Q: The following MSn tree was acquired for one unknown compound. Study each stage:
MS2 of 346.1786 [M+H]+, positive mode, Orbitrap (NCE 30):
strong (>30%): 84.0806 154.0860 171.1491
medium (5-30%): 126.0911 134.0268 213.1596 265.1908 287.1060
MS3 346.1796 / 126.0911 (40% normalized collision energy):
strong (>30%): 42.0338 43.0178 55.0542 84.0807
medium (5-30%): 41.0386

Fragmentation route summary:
C15H28N3O4S+, minus C8H16N2O3S gives C7H12NO+
formula: C15H27N3O4S
smiles: CC(C)N1C(=O)CN(C(=O)CC2(C)CCS(=O)(=O)N2)CC1(C)C
